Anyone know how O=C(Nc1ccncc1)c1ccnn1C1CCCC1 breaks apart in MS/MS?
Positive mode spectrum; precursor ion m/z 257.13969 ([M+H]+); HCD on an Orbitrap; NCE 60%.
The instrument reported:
67.01750:2
69.04436:3 C3H5N2+
95.02362:100 C4H3N2O+
95.05997:15 C5H7N2+
96.04400:26
121.03926:6 C6H5N2O+
